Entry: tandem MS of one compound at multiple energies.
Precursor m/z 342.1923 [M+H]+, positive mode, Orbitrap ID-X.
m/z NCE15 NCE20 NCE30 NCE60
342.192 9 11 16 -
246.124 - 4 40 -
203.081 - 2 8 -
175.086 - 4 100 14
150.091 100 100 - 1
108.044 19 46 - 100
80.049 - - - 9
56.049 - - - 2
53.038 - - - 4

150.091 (C9H12NO+) is most intense at low collision energy but is overtaken by 108.044 (C6H6NO+) at high collision energy.
1. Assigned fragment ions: 246.124 C13H16N3O2+; 175.086 C10H11N2O+; 150.091 C9H12NO+; 108.044 C6H6NO+
2. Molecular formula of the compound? C18H23N5O2
3. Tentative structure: CCCOc1ccc(CN2CCN(C(=O)c3cnccn3)CC2)cn1
4. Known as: 2-{4-[(6-PROPOXYPYRIDIN-3-YL)METHYL]PIPERAZINE-1-CARBONYL}PYRAZINE
